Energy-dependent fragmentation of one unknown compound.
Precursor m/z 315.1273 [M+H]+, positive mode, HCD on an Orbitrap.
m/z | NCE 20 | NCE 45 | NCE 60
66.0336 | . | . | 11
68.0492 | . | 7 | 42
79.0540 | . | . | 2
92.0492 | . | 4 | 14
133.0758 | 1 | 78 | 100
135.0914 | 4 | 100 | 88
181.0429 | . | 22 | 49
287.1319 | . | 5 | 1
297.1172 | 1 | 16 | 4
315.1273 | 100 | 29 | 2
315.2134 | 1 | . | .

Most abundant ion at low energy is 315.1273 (C16H19N4OS+); at high energy it is 133.0758 (C8H9N2+).
Which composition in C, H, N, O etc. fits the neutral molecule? C16H18N4OS. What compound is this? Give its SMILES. Cc1cc(C(=O)Nc2nc3c(s2)CCCC3)nc(C2CC2)n1.
